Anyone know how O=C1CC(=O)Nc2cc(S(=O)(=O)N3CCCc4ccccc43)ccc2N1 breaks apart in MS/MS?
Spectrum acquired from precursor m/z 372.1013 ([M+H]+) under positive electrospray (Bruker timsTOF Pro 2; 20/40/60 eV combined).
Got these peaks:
mz: 132.0815 | rel_int: 100 | ann: C9H10N+ / mz: 134.0479 | rel_int: 92 | ann: C7H6N2O+ / mz: 133.0889 | rel_int: 86 | ann: C9H11N+ / mz: 372.1015 | rel_int: 45 | ann: C18H18N3O4S+ / mz: 176.0585 | rel_int: 33 | ann: C9H8N2O2+ / mz: 117.0577 | rel_int: 19 | ann: C8H7N+ / mz: 330.0911 | rel_int: 14 | ann: C16H16N3O3S+ / mz: 118.0651 | rel_int: 9 | ann: C8H8N+ / mz: 115.0550 | rel_int: 5 | ann: C9H7+ / mz: 106.0527 | rel_int: 4 | ann: C6H6N2+ / mz: 130.0654 | rel_int: 4 | ann: C9H8N+ / mz: 199.0174 | rel_int: 3 | ann: C7H7N2O3S+
CCS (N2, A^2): 189.5
